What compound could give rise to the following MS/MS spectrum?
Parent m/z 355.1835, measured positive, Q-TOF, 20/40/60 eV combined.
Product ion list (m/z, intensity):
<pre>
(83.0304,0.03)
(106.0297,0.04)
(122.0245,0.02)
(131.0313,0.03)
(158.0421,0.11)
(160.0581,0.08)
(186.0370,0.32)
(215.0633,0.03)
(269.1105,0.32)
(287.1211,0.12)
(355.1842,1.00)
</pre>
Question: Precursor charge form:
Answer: [M+H]+
Question: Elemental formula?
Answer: C18H24F2N2O3
Question: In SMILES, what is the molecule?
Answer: O=C(c1ccnc(OCC(F)F)c1)N1CCC(OC2CCCC2)CC1
